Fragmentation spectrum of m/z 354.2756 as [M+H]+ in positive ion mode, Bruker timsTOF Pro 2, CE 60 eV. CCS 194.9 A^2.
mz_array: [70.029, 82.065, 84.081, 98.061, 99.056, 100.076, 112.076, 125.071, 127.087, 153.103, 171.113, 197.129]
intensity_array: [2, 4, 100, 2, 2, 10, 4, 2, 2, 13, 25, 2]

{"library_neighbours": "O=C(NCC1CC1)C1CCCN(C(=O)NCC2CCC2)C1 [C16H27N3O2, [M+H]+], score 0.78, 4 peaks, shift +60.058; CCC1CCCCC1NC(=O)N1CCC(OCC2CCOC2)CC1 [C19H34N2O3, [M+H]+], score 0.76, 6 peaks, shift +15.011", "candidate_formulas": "C19H35N3O3 (+1.4 ppm), C16H36FN3O4 (-1.9 ppm), C14H33F2N7O (-8.9 ppm); 13 CHNOPSFCl formulas within 10 ppm", "formula": "C19H35N3O3", "precursor_ion": "C19H36N3O3+", "fragments": "171.113 C8H15N2O2+, 153.103 C8H13N2O+, 112.076 C6H10NO+, 100.076 C5H10NO+, 84.081 C5H10N+, 82.065 C5H8N+", "groups": "tertiary amine, urea, morpholine, pyrrolidine", "smiles": "O=C(NCCOC1CCCCCC1)N1CCCC1CN1CCOCC1"}
